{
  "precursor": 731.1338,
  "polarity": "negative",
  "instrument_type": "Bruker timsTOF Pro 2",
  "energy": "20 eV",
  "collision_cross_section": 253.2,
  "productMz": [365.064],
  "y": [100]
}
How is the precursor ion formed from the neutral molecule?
[2M-H]-
What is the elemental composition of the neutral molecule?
C16H18N2O4S2
Report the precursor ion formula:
C32H35N4O8S4-
Give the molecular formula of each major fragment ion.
365.064 C16H17N2O4S2-
